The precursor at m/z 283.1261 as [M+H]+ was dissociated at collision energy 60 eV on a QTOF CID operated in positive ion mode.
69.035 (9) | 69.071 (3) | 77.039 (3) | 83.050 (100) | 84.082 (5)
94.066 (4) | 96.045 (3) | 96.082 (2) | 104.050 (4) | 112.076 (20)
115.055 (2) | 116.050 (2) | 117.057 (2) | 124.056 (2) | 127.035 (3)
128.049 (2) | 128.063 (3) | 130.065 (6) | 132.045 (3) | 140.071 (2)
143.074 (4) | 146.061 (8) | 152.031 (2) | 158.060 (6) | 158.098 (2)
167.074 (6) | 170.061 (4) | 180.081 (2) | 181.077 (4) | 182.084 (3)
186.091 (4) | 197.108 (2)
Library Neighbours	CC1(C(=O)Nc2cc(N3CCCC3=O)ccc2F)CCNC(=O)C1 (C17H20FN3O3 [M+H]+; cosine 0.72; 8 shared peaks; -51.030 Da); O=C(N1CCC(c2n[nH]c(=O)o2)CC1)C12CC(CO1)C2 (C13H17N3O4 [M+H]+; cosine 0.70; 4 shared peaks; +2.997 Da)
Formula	C14H16F2N2O2
Precursor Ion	C14H17F2N2O2+
Fragments	186.091 C12H12NO+, 158.060 C10H8NO+, 130.065 C9H8N+, 112.076 C6H10NO+, 104.050 C7H6N+, 84.082 C5H10N+, 83.050 C5H7O+, 69.035 C4H5O+
Rdbe	7
Smiles	c1cccc(NC(=O)C2(C)CCNC(=O)C2)c1C(F)F
